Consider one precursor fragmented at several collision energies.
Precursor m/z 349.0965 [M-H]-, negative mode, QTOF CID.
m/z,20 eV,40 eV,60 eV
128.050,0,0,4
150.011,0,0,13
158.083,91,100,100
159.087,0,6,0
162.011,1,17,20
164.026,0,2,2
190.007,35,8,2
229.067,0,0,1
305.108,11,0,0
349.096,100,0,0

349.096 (C17H18ClN2O4-) is most intense at low collision energy but is overtaken by 158.083 (C7H12NO3-) at high collision energy.
What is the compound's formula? C17H19ClN2O4
Give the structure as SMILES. O=C(Cc1c[nH]c2ccc(Cl)cc12)NC(C(=O)O)C1CCCOC1
